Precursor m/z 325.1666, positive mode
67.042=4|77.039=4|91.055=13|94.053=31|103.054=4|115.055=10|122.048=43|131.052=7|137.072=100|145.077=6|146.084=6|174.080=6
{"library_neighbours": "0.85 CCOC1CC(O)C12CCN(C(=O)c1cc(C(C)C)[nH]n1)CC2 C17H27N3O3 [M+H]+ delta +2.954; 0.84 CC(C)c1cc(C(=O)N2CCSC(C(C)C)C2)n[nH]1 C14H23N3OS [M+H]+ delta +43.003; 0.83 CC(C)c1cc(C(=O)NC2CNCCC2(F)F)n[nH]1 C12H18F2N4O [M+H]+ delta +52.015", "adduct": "[M+H]+", "formula": "C18H20N4O2", "precursor_ion": "C18H21N4O2+", "smiles": "c1(OC)cccc(C2(c3noc(-c4cc(C(C)C)[nH]n4)n3)CC2)c1", "name": "3-[1-(3-methoxyphenyl)cyclopropyl]-5-[5-(propan-2-yl)-1H-pyrazol-3-yl]-1,2,4-oxadiazole", "instrument": "Bruker timsTOF Pro 2", "collision_energy": "60 eV", "ccs": "182.9"}
